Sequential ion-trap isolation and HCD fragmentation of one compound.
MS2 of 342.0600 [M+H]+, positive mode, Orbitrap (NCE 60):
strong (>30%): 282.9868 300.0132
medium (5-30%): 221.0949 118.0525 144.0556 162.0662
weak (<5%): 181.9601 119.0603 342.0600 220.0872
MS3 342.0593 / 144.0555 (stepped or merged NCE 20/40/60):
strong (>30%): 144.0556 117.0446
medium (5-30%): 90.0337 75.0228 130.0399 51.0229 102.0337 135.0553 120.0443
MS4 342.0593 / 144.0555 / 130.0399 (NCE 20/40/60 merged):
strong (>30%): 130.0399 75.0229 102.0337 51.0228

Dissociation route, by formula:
C17H17BrN3+, minus C9H11Br gives C8H6N3+, minus CH2 gives C7H4N3+
Formula: C17H16BrN3
Name: 2-(4-bromophenyl)-N-isopropyl-4-quinazolinamine
Smiles: CC(C)Nc1nc(-c2ccc(Br)cc2)nc2ccccc12
